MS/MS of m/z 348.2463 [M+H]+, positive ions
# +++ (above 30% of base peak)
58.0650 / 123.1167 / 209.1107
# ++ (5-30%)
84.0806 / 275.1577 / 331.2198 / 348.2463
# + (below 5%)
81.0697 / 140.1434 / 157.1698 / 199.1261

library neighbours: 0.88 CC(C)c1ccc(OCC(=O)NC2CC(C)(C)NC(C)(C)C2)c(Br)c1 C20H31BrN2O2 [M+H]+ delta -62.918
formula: C20H33N3S
neutral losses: H3N (ammonia) to 331.2198
diagnostic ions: 84.0806 = tetrahydropyridinium (piperidine type)
groups: secondary amine, aniline nitrogen, benzene ring, piperidine
smiles: CCCCc1ccc(NC(=S)NC2CC(C)(C)NC(C)(C)C2)cc1
instrument: Orbitrap ID-X
collision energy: NCE 30
